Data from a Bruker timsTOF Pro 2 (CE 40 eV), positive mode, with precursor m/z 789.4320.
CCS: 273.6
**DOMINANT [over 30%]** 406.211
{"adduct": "[2M+Na]+", "formula": "C22H29N3O3"}
